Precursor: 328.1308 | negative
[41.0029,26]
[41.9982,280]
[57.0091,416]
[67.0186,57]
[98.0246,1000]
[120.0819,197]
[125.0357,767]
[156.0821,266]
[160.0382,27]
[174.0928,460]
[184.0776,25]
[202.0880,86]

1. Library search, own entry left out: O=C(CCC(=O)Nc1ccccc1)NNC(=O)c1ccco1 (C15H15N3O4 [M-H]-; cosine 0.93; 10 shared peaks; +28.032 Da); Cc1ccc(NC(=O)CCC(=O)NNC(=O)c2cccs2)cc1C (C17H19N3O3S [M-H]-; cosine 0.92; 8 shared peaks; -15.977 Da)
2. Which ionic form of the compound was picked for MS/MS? [M-H]-
3. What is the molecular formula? C17H19N3O4
4. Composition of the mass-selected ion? C17H18N3O4-
5. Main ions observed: 174.0928 C11H12NO-; 125.0357 C5H5N2O2-; 98.0246 C4H4NO2-; 57.0091 CHN2O-; 41.9982 CNO-
6. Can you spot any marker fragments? 41.9982 = cyanate
7. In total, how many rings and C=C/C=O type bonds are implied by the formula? 10
8. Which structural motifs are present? amide, benzene ring, furan
9. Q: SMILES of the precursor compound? Cc1ccc(NC(=O)CCC(=O)NNC(=O)c2ccco2)c(C)c1
10. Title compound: N-(2,4-dimethylphenyl)-4-[2-(2-furoyl)hydrazino]-4-oxobutanamide
11. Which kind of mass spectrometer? Orbitrap ID-X
12. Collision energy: NCE 60%
